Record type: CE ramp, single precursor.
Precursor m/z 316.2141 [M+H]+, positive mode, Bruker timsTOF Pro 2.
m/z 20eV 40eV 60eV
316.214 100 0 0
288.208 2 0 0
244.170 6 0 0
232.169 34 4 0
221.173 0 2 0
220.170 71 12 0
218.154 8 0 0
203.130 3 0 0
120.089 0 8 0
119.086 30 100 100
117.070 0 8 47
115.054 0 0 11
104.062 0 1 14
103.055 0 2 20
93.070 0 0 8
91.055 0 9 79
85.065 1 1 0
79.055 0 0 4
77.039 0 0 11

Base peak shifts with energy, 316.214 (C17H26N5O+) first, then 119.086 (C9H11+) at the top of the ramp.
1. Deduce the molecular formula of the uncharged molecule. C17H25N5O
2. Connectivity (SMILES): Cc1ccc(CCN(Cc2nnn(C)n2)CC2CCCO2)cc1
